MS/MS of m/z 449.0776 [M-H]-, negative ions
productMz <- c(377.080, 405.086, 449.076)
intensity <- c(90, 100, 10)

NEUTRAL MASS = 450.0853
CANDIDATE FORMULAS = C17H16FN6O6P (-0.9 ppm), C25H9F3N6 (+1.8 ppm), C19H11F5N6O2 (-3.3 ppm), C19H25ClFO5PS (+3.5 ppm), C16H20F6N2O2S2 (-4.8 ppm); 188 CHNOPSFCl formulas within 5 ppm
FORMULA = C17H16FN6O6P
FRAGMENTS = 405.086 C16H15FN6O4P-
SMILES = OP(=O)(O)OCC1CN(c2ccc(-c3ccc(-c4nnn(C)n4)nc3)c(F)c2)C(=O)O1
NAME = Tedizolid phosphate
INSTRUMENT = Orbitrap ID-X
COLLISION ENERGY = 15% (normalized)
